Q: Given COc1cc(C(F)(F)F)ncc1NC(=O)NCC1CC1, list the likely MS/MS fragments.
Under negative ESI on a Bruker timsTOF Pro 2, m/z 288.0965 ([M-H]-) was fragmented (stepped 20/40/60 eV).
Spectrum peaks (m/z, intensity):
149.010;5.5
176.020;100.0 C6H3F3N2O-
191.043;32.8 C7H6F3N2O-
288.096;5.1 C12H13F3N3O2-
CCS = 174.0
